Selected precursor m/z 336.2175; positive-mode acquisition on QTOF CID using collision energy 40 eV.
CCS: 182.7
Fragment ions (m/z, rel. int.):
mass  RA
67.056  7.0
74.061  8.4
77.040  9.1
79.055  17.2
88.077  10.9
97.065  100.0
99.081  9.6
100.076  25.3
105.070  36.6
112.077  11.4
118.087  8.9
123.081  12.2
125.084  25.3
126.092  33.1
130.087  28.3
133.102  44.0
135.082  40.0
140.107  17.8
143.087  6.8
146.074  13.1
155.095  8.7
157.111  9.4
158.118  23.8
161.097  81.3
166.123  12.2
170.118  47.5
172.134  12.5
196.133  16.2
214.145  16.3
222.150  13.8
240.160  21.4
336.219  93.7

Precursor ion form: [M+H]+. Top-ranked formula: C19H29NO4. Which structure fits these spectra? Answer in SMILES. C12(CCOCC1)CN(CC(O)COc1cc(C)cc(C)c1)CCO2.
